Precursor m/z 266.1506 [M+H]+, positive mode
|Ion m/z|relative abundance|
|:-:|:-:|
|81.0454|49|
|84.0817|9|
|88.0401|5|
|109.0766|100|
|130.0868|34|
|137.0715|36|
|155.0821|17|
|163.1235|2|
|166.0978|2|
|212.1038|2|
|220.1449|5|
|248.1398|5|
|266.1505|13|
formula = C13H19N3O3
fragments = 248.1398 C13H18N3O2+, 220.1449 C12H18N3O+, 137.0715 C7H9N2O+, 130.0868 C6H12NO2+, 109.0766 C6H9N2+, 88.0401 C3H6NO2+, 84.0817 C5H10N+, 81.0454 C4H5N2+
smiles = CCn1ccc(CC(=O)N(CC(=O)O)C2CCC2)n1
instrument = Bruker timsTOF Pro 2
collision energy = 20/40/60 eV combined
ccs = 162.0
